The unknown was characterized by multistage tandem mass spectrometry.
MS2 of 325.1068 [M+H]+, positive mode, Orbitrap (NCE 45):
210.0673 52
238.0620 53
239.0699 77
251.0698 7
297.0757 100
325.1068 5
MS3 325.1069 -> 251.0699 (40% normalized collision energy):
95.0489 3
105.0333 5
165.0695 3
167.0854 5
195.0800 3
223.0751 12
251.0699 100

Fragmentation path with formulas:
C19H17O5+ -(C3H6O2)-> C16H11O3+
Formula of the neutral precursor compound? C19H16O5. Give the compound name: Efloxate. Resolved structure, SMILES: CCOC(=O)COc1ccc2c(=O)cc(-c3ccccc3)oc2c1.
